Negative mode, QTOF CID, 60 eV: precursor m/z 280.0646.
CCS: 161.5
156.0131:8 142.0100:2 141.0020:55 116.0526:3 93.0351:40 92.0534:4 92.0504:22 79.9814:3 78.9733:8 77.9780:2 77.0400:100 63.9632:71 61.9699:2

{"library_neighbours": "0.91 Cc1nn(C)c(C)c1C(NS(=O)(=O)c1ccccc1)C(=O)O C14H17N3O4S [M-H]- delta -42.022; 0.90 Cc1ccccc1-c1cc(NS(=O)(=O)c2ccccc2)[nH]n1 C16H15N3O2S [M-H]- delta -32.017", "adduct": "[M-H]-", "formula": "C13H15NO4S", "fragments": "141.0020 C6H5O2S-; 77.0400 C6H5-; 63.9632 O2S-", "smiles": "O=C(O)C1C2CCC(C2)N1S(=O)(=O)c1ccccc1"}
